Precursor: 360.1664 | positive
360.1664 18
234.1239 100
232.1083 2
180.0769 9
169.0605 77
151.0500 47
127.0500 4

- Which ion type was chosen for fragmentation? [M+H]+
- Which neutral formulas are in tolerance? C15H29ClF2NO2P (-0.4 ppm), C17H21N5O4 (-0.6 ppm), C14H25ClF3N3O2 (+1.1 ppm); 30 CHNOPSFCl formulas within 5 ppm
- Anyone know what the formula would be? C17H21N5O4
- MS2 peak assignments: 234.1239 C12H16N3O2+; 180.0769 C8H10N3O2+; 151.0500 C7H7N2O2+
- Report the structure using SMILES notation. COc1cnc(OC2CCN(C(=O)c3cc4n(n3)CCCO4)CC2)nc1
- Give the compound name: 5-methoxy-2-[(1-{5H,6H,7H-pyrazolo[3,2-b][1,3]oxazine-2-carbonyl}piperidin-4-yl)oxy]pyrimidine
- MS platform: Orbitrap ID-X
- Which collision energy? NCE 15/20/60 merged
